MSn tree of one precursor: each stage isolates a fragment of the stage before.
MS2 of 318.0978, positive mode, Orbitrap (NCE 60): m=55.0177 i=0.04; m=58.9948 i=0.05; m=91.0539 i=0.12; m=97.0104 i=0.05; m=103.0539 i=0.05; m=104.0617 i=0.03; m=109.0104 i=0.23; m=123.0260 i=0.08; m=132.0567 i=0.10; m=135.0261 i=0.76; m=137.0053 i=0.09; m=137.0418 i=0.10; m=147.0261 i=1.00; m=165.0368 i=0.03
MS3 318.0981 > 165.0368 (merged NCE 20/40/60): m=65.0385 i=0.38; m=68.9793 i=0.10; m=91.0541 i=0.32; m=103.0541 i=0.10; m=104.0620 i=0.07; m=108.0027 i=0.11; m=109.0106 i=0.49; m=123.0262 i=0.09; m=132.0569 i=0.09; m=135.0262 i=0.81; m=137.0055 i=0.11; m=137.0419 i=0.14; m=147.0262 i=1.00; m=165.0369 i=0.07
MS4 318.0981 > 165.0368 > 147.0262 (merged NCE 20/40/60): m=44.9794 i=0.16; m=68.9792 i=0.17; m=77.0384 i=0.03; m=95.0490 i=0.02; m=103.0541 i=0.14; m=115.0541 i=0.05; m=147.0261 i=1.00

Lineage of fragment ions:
C17H20NOS2+ -(C8H11NS)-> C9H9OS+ -(H2O)-> C9H7S+
ADDUCT	[M+H]+
FORMULA	C17H19NOS2
SMILES	c1cccc(SCC)c1C(=O)NCC1(c2ccsc2)CC1
